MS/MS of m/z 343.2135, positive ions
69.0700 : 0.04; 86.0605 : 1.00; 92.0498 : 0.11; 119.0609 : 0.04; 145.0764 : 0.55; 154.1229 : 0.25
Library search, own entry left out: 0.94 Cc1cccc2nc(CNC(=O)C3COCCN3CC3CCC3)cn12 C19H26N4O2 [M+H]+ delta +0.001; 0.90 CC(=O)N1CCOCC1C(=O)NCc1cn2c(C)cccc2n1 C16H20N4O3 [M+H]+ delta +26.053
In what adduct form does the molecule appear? [M+H]+
Formula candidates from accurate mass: C19H26N4O2 (+1.9 ppm), C11H30N6O4S (+3.8 ppm), C14H26F4N4O (+5.7 ppm), C15H32ClFN2O3 (-6.8 ppm); 35 CHNOPSFCl formulas within 10 ppm
Anyone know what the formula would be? C19H26N4O2
Major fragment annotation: 154.1229 C9H16NO+; 145.0764 C9H9N2+; 119.0609 C7H7N2+; 92.0498 C6H6N+; 86.0605 C4H8NO+
Detected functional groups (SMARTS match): amide; tertiary amine; benzene ring; morpholine; imidazole
Structural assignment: CC(NC(=O)C1COCCN1C1CCCC1)c1nc2ccccc2[nH]1
MS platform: Bruker timsTOF Pro 2
Which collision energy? 60 eV
CCS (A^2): 184.5
